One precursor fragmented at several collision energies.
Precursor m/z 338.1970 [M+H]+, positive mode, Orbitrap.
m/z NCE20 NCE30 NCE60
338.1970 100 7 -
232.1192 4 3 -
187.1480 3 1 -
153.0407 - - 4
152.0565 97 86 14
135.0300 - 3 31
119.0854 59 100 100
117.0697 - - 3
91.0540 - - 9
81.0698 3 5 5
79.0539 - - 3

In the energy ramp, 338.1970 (C19H24N5O+) starts as the base peak and 119.0854 (C9H11+) ends as it.
FORMULA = C19H23N5O
SMILES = Cc1ccc(C2(CNc3nc4[nH]ncc4c(=O)[nH]3)CCCC2)c(C)c1
